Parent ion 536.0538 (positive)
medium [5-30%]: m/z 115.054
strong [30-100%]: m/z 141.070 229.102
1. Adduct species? [M+H]+
2. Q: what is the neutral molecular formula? C27H22BrNO4S
3. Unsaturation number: 17
4. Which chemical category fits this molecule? Phenylpropanoids and polyketides > Cinnamic acids and derivatives
5. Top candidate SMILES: COc1ccc(Br)cc1S(=O)(=O)NC(=O)C=Cc1ccccc1Cc1ccc2ccccc2c1
6. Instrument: Orbitrap ID-X
7. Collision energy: 30% (normalized)
